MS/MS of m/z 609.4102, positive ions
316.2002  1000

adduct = [2M+Na]+
formula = C16H27N3O2
precursor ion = C32H54N6NaO4+
instrument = Bruker timsTOF Pro 2
collision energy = stepped 20/40/60 eV
ccs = 251.9
